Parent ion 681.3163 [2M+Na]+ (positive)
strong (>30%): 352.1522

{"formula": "C19H23NO4", "rdbe": "9", "instrument": "Bruker timsTOF Pro 2", "collision_energy": "40 eV", "ccs": "274.0"}
